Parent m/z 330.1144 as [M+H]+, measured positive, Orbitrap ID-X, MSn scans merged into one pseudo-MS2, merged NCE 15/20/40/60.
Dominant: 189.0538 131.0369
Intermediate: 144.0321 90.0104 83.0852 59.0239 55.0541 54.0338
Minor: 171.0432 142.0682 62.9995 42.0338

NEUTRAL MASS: 329.1077
CANDIDATE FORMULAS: C13H20ClN5OS (-1.8 ppm), C18H16FNO4 (+2.4 ppm), C14H15N7OS (+3.8 ppm), C10H20FN3O6S (+4.4 ppm); 30 CHNOPSFCl formulas within 5 ppm
FORMULA: C13H20ClN5OS
SMILES: Cc1nn(C)c(C(=O)NNC(=S)NC2CCCCC2)c1Cl
